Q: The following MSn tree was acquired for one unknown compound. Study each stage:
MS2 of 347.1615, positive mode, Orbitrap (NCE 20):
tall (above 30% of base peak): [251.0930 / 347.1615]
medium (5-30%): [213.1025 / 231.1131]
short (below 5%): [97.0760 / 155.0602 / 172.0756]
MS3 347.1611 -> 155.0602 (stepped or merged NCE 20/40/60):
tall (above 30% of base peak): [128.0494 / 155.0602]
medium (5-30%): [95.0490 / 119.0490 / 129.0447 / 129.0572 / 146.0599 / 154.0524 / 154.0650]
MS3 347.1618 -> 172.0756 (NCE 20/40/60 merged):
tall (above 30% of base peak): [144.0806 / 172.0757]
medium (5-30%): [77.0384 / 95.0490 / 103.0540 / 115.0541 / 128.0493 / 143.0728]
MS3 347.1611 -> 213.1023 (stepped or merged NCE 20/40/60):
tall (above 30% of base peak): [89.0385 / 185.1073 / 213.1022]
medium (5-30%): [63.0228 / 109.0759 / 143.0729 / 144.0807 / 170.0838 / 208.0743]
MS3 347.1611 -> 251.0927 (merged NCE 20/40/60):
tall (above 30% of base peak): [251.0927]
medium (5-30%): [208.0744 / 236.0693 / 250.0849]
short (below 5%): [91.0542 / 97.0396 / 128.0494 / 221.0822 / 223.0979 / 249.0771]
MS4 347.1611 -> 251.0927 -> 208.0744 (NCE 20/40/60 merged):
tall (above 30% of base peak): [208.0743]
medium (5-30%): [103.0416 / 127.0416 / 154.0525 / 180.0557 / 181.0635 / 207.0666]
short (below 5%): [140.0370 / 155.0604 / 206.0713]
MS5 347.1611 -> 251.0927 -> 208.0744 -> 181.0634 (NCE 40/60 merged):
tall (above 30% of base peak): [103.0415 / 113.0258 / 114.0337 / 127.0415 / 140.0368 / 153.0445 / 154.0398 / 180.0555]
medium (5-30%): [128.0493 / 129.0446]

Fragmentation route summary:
C19H19N6O+ -(C6H6N4)-> C13H13N2O+
C19H19N6O+ -(C5H8N2)-> C14H11N4O+ -(C2H3O)-> C12H8N4+ -(CHN)-> C11H7N3+
- What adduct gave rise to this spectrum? [M+H]+
- Candidate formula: C19H18N6O
- Assigned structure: Cc1cc(C)n(Cc2cccc(C(=O)Nc3cn4cccnc4n3)c2)n1
